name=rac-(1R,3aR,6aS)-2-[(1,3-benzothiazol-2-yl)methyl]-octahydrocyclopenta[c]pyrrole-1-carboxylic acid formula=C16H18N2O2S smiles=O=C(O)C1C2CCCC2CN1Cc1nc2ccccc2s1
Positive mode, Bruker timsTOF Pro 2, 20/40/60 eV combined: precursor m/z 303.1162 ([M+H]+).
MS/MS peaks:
strong (>30%): 110.0968 140.1076 168.1026 257.1112 303.1165
medium (5-30%): 81.0700 122.0844 148.0221
Collision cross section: 167.0
